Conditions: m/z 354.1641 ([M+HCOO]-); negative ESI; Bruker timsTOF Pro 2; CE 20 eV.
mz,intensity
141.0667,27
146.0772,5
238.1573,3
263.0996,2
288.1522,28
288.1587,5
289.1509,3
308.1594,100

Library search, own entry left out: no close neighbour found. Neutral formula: C13H22F3N3O2. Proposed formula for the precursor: C14H23F3N3O4-. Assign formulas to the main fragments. 308.1594 C13H21F3N3O2-; 288.1522 C13H20F2N3O2-; 146.0772 C7H10F2N-; 141.0667 C6H9N2O2-. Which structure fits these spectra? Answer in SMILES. CC(NC(=O)NC(C1CCCC1)C(F)(F)F)C(=O)N(C)C.
